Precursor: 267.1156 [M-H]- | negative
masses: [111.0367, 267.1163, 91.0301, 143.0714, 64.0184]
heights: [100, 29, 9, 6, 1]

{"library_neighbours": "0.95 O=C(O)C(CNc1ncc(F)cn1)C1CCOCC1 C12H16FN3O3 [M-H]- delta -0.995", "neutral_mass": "268.1223", "formula": "C13H17FN2O3", "smiles": "O=C(O)C(CNc1ncccc1F)C1CCOCC1", "instrument": "Bruker timsTOF Pro 2", "collision_energy": "20/40/60 eV combined", "ccs": "163.8"}
